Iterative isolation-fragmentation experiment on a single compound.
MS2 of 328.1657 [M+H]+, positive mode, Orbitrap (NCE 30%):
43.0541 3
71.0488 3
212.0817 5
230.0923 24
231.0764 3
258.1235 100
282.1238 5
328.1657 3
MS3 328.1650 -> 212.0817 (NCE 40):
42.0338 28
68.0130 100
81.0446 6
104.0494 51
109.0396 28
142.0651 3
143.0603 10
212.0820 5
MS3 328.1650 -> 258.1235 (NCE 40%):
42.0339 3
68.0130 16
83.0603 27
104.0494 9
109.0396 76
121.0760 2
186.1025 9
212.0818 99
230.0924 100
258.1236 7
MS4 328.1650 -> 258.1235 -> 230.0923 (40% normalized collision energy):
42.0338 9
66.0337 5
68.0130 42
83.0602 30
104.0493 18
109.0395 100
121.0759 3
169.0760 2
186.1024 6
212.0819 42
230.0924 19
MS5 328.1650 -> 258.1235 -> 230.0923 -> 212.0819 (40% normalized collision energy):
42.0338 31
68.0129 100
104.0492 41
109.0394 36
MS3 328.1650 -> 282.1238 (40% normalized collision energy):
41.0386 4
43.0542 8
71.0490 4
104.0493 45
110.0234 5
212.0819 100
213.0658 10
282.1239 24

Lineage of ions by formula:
C18H22N3O3+ -(C6H12O2)-> C12H10N3O+
C18H22N3O3+ -(C4H6O)-> C14H16N3O2+ -(C2H4)-> C12H12N3O2+ -(H2O)-> C12H10N3O+
C18H22N3O3+ -(C2H6O)-> C16H16N3O2+
So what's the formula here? C18H21N3O3
Predicted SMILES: CCOC(=O)c1c(C)nc(-c2ccccc2)nc1NC(=O)C(C)C
